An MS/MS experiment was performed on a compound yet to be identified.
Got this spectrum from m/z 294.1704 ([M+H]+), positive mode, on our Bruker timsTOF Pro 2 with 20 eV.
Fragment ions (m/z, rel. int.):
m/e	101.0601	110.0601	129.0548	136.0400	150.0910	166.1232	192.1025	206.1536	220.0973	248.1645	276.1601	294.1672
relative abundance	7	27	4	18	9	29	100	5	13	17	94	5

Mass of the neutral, [M+H]+ basis: 294.1704 - 1.0073 = 293.1631 Da
Searched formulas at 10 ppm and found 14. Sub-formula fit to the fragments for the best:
C9H23N7O2S -0.9 ppm, 86%
C16H23NO4 +1.4 ppm, 100%
C14H25F2NOS +2.2 ppm, 52%
C10H24N5O3P +4.9 ppm, 95%
C9H20FN7O3 +6.7 ppm, 92%
Chosen: C16H23NO4. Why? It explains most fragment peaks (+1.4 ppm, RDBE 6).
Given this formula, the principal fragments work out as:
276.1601 C16H22NO3+, loss of water (H2O)
248.1645 C15H22NO2+, loss of formic acid (or H2O + CO) (CH2O2)
220.0973 C12H14NO3+, loss of C4H10O
192.1025 C11H14NO2+, loss of C5H10O2
166.1232 C10H16NO+, loss of C6H8O3
150.0910 C9H12NO+, loss of C7H12O3
136.0400 C7H6NO2+, loss of C9H18O2
110.0601 C6H8NO+, loss of C10H16O3
101.0601 C5H9O2+, loss of C11H15NO2
Formula C16H23NO4 - structure CCC(C)Oc1cccc(NC(=O)CC(C)(C)C(=O)O)c1.
